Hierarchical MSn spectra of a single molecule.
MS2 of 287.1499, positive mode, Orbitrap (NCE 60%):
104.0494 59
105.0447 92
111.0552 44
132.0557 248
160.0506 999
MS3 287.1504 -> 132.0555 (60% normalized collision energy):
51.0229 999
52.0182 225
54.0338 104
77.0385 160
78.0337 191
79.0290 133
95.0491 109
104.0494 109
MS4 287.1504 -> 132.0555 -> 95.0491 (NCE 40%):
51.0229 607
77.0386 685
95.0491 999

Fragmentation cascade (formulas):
C15H19N4O2+ -(C8H13NO2)-> C7H6N3+
Ionization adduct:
[M+H]+
Give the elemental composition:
C15H18N4O2
Structure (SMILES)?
n12ccc(N)cc1c(C(=O)NC13CC1COC3(C)C)cn2
